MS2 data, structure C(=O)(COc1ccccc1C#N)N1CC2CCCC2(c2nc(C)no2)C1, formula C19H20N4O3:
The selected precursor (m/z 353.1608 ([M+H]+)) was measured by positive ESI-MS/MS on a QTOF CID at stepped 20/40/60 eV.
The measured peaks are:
STRONG, >30%: 353.1607. MEDIUM, 5-30%: 220.1088 160.0402 108.0815 132.0453 194.1294 192.1140 206.1294.
CCS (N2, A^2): 177.2
